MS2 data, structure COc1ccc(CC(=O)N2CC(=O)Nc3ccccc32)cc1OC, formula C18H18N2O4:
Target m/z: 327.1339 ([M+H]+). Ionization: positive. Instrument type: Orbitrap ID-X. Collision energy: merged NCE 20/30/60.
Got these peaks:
327.134 13 C18H19N2O4+
299.140 4 C17H19N2O3+
179.070 4 C10H11O3+
165.091 3
151.075 100 C9H11O2+
149.071 60 C8H9N2O+
147.055 4 C8H7N2O+
136.052 2 C8H8O2+
135.044 2 C8H7O2+
132.068 2 C8H8N2+
121.076 30 C7H9N2+
108.057 5 C7H8O+
107.049 8 C7H7O+
94.065 11 C6H8N+
93.057 2 C6H7N+
91.054 3 C7H7+
